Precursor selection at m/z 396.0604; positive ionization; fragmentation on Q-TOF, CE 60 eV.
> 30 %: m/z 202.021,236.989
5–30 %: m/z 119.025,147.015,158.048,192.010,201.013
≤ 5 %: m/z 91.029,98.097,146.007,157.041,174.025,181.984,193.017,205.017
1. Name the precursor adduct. [M+H]+
2. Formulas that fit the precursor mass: C17H18ClN3O2S2 (+0.6 ppm), C13H21Cl2F2NO4S (-1.3 ppm), C9H13F4N5O6S (+2.2 ppm), C9H19ClFN5O5S2 (+7.9 ppm), C13H14N7O4PS (-8.7 ppm); 200 CHNOPSFCl formulas within 10 ppm
3. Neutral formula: C17H18ClN3O2S2
4. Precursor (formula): C17H19ClN3O2S2+
5. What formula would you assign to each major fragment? 236.989 C10H6ClN2OS+, 119.025 C6H3N2O+
6. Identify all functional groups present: urea, pyridine, thiophene, aryl chloride
7. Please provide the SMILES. O=C(Nc1ccc(-c2ccc(Cl)s2)nc1)N1CCC2CCC(C1)S2=O
8. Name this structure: N-[6-(5-chlorothiophen-2-yl)pyridin-3-yl]-9-oxo-9lambda4-thia-3-azabicyclo[4.2.1]nonane-3-carboxamide
